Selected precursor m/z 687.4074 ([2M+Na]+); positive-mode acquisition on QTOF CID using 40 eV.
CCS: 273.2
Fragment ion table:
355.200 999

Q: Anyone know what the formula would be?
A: C19H28N2O3
Q: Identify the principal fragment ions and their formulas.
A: 355.200 C19H28N2NaO3+
